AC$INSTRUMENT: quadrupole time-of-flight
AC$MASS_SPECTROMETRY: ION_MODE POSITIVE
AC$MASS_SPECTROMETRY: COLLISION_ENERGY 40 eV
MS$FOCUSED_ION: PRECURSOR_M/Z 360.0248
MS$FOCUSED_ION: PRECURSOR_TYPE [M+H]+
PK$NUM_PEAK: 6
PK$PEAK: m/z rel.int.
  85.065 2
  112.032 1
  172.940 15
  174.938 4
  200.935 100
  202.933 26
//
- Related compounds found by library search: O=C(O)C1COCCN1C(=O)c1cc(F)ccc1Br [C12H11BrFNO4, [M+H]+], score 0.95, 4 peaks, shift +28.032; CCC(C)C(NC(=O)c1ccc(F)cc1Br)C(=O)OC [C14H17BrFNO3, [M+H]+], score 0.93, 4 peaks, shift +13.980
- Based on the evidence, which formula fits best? C14H15BrFNO4
- SMILES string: O=C(O)CN(C(=O)c1cc(F)ccc1Br)C1CCOCC1
- Give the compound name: 2-[1-(2-bromo-5-fluorophenyl)-N-(oxan-4-yl)formamido]acetic acid
